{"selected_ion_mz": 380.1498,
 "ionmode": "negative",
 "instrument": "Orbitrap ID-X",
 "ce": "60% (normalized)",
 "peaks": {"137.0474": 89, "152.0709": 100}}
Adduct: [M+Cl]-
Formula: C17H23N5O3
Smiles: COc1cc(NC(=O)Nc2c(C)nc(N(C)C)nc2C)cc(OC)c1
